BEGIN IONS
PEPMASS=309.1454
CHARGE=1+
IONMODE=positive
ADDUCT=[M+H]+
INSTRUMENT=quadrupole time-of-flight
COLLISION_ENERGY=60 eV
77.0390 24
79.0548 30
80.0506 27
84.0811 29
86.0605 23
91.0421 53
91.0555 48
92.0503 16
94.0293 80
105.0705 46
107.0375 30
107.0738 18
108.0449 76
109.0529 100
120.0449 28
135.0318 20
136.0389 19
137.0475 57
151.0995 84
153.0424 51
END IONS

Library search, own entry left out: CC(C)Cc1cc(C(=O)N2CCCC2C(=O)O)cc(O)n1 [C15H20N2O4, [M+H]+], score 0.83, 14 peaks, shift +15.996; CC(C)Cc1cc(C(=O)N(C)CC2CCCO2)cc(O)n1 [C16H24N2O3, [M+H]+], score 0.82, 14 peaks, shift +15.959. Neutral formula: C15H20N2O5. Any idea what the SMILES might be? CC(C)Cc1cc(C(=O)N2CCOCC2C(=O)O)cc(O)n1. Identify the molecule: 4-[2-hydroxy-6-(2-methylpropyl)pyridine-4-carbonyl]morpholine-3-carboxylic acid.
